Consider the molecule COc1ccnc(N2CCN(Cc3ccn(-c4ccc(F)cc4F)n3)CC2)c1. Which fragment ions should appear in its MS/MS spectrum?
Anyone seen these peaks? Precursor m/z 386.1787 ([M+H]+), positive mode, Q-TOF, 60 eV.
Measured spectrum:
|m/z|intensidad|asignación|
|-----|-----|-----|
|108.045|37|C6H6NO+|
|108.069|17||
|140.031|28||
|146.041|15|C9H5FN+|
|151.087|100|C8H11N2O+|
|153.039|53||
|166.047|38||
|193.058|76|C10H7F2N2+|
Ion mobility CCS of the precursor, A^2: 189.1
